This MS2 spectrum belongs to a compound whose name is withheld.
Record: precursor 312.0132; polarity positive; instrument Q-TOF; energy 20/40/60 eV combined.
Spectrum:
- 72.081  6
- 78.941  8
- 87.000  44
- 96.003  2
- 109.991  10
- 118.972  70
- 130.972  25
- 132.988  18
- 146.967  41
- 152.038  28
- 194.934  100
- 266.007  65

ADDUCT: [M+H]+
FORMULA: C10H14ClNO4S2
GROUPS: carboxylic acid, sulfonamide, thiophene, aryl chloride
SMILES: CCCN(CC(=O)O)S(=O)(=O)c1cc(C)c(Cl)s1
